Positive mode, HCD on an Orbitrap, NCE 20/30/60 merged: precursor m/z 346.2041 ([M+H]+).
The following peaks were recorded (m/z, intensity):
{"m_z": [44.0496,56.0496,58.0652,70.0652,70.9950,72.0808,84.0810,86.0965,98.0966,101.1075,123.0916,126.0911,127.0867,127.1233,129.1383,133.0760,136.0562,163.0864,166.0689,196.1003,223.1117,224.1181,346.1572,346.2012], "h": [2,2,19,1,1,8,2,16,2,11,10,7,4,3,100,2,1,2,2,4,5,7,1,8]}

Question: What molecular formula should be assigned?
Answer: C18H24FN5O
Question: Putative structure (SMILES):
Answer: CCN1CCCN(C(=O)Nc2cnn(-c3ccccc3F)c2C)CC1
